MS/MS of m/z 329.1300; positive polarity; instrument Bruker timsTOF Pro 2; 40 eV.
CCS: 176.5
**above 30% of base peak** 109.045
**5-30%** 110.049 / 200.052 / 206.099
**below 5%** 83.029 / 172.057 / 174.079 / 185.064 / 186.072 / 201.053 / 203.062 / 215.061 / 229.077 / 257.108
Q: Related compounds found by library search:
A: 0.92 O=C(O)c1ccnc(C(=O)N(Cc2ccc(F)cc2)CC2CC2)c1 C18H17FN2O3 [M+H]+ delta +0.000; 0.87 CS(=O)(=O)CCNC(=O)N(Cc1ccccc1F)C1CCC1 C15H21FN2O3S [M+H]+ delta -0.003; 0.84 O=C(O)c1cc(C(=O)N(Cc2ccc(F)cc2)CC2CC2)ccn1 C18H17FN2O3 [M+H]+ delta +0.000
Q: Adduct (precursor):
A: [M+H]+
Q: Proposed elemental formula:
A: C18H17FN2O3
Q: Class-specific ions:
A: 109.045 = fluorobenzyl
Q: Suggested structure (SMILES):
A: O=C(O)c1cc(C(=O)N(Cc2ccccc2F)CC2CC2)ccn1
